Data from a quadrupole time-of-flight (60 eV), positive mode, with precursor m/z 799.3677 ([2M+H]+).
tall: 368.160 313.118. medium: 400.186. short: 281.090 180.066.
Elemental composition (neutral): C21H25N3O5. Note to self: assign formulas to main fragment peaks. 400.186 C21H26N3O5+, 368.160 C20H22N3O4+, 313.118 C17H17N2O4+. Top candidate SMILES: COCCn1cc(C(=O)Nc2cccc(C(=O)N3CCOCC3)c2C)ccc1=O.
